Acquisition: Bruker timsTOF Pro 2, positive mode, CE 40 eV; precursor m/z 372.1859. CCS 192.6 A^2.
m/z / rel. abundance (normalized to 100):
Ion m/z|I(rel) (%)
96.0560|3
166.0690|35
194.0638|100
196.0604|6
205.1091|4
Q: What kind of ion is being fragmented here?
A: [M+H]+
Q: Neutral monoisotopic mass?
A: 371.1780
Q: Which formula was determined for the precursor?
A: C19H26N5OS+
Q: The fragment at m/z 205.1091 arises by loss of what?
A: C9H13NS
Q: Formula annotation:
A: C19H25N5OS
Q: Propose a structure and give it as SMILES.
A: Cc1nc(C2CCCC2)sc1C(=O)N1CCC(Nc2cccnn2)CC1
